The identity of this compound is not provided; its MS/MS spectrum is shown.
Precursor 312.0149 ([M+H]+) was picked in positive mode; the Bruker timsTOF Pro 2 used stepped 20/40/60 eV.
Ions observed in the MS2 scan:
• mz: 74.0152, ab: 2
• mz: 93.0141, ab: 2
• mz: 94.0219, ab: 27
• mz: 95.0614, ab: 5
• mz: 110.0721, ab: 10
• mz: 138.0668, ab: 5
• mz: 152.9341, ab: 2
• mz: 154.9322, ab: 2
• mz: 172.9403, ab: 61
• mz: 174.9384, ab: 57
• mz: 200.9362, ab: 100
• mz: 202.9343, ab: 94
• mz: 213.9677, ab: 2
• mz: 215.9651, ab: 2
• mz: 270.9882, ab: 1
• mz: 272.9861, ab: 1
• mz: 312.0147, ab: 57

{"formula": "C12H11BrFN3O", "groups": "amide, benzene ring, pyrazole, aryl fluoride, aryl bromide", "smiles": "CN(C(=O)c1ccc(F)c(Br)c1)c1cnn(C)c1"}
